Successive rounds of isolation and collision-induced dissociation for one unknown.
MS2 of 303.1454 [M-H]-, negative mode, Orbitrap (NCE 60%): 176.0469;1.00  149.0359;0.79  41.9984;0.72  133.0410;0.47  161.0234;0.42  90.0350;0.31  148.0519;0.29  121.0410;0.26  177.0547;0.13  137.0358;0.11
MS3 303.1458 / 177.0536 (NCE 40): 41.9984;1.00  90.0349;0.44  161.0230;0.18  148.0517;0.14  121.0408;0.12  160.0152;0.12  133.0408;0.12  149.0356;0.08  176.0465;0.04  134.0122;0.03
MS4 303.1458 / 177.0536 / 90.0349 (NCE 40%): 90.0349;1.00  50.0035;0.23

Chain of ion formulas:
C15H19N4O3-, minus C7H12NO gives C8H7N3O2-, minus C2H3N2O2 gives C6H4N-
- Assigned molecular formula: C15H20N4O3
- Structure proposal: CC1CCN(C(=O)C(=O)N2CCc3c(nc[nH]c3=O)C2)CC1
